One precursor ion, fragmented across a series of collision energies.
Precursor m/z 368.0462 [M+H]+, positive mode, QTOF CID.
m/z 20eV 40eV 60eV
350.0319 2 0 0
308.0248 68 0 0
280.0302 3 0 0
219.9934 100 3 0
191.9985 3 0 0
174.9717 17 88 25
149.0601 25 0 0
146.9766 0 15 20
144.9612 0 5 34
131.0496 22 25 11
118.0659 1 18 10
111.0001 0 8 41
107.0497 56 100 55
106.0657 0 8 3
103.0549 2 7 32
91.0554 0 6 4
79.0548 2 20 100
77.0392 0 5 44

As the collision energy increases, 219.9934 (C8H8Cl2NO2+) gives way to 79.0548 (C6H7+) as the dominant ion.
Fragment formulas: 308.0248 C15H12Cl2NO2+; 219.9934 C8H8Cl2NO2+; 174.9717 C7H5Cl2O+; 149.0601 C9H9O2+; 146.9766 C6H5Cl2+; 144.9612 C6H3Cl2+; 131.0496 C9H7O+; 118.0659 C8H8N+. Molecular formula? C17H15Cl2NO4. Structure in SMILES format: C(Oc1ccc(Cl)cc1Cl)C(=O)NC(CC(=O)O)c1ccccc1.
